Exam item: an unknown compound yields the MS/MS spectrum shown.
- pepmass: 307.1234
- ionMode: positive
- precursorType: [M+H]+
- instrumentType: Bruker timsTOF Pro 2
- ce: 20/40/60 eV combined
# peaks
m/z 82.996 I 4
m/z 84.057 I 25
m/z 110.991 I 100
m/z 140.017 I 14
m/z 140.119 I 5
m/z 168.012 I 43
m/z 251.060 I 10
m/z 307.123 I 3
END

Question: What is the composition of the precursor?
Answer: C14H19N4O2S+
Question: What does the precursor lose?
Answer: C4H8 (butene) to 251.060
Question: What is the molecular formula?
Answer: C14H18N4O2S
Question: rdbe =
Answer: 8
Question: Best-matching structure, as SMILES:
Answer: c1c(NC(=O)CNC(=O)c2ccsc2)cnn1C(C)(C)C
Question: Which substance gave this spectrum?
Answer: N-(1-tert-butyl-1H-pyrazol-4-yl)-2-[(thiophen-3-yl)formamido]acetamide
